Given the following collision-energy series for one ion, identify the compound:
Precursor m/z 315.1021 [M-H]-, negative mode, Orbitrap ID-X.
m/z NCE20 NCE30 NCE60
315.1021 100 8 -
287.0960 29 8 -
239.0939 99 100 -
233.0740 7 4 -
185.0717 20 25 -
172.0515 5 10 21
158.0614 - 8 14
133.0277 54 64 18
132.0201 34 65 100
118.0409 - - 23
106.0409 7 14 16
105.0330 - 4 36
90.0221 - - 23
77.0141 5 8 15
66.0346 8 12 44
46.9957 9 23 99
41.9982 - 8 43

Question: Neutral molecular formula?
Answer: C14H16N6OS
Question: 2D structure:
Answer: n12ccc(NC(=O)C(CCSC)n3cccc3)cc1nnn2
